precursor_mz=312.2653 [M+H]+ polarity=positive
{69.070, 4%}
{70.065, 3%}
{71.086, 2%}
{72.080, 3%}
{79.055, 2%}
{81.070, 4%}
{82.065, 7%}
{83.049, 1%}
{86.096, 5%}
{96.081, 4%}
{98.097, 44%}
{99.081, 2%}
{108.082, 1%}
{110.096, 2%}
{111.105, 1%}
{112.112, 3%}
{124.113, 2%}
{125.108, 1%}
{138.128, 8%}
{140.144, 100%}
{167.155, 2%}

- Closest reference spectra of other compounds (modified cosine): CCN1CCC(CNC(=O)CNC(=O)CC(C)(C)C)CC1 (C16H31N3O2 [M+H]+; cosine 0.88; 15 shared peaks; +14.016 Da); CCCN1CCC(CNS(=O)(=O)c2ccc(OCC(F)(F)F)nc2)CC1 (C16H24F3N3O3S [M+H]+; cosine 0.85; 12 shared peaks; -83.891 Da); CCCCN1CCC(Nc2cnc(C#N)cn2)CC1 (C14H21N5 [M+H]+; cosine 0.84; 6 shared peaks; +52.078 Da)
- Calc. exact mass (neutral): 311.2573
- Neutral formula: C17H33N3O2
- Can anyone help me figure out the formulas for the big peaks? 140.144 C9H18N+; 138.128 C9H16N+; 98.097 C6H12N+; 86.096 C5H12N+; 82.065 C5H8N+
- What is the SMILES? CCCN1CCC(CNC(=O)CNC(=O)CC(C)(C)C)CC1
- Substance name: 3,3-dimethyl-N-({[(1-propylpiperidin-4-yl)methyl]carbamoyl}methyl)butanamide
- Instrument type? Bruker timsTOF Pro 2
- Collision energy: 60 eV
- CCS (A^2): 173.4
